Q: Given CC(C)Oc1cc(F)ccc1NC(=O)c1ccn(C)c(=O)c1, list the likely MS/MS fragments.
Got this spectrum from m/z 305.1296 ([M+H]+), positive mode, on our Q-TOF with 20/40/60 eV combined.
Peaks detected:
78.035	39
80.050	200
108.045	173
109.053	962
126.056	76
136.040	488
176.051	31
202.054	32
206.025	30
217.078	41
233.073	97
234.080	87
245.073	191
262.075	34
263.083	805
305.130	999
CCS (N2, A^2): 176.8
